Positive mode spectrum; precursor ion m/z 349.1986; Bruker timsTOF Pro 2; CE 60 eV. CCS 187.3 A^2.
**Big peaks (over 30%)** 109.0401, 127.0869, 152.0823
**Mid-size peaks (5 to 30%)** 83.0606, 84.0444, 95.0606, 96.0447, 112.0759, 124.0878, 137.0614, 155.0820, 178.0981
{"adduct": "[M+H]+", "neutral_mass": "348.1910", "precursor_ion": "C16H25N6O3+", "fragments": "152.0823 C7H10N3O+; 127.0869 C6H11N2O+; 109.0401 C5H5N2O+", "formula": "C16H24N6O3", "rdbe": "8", "groups": "imide, methoxy, tertiary amine, urea, piperazine, pyrimidine", "smiles": "COc1ccnc(N2CCN(CCN3C(=O)NC(C)(C)C3=O)CC2)n1", "name": "3-{2-[4-(4-methoxypyrimidin-2-yl)piperazin-1-yl]ethyl}-5,5-dimethylimidazolidine-2,4-dione"}
